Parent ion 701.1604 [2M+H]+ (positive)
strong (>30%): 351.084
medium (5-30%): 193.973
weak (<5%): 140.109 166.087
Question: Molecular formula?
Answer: C16H18N2O3S2
Question: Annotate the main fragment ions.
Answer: 193.973 C8H4NOS2+
Question: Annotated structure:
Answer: O=C(O)CCC1CCCCN1C(=O)c1cnc(-c2ccsc2)s1
Question: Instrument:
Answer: Bruker timsTOF Pro 2
Question: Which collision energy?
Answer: 20/40/60 eV combined
Question: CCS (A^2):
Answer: 249.2
